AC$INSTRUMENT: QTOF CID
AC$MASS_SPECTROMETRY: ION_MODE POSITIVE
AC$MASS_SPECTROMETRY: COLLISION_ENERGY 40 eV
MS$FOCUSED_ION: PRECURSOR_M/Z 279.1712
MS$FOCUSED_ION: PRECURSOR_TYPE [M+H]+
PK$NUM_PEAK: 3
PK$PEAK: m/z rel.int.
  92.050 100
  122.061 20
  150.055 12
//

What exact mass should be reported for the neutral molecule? 278.1630. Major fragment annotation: 150.055 C8H8NO2+, 122.061 C7H8NO+, 92.050 C6H6N+. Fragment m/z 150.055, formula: C8H8NO2+. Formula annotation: C15H22N2O3. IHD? 6. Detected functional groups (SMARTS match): amide, methoxy, pyridine, pyrrolidine. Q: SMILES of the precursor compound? COc1cc(C)cnc1C(=O)N1CCC(OC(C)C)C1.
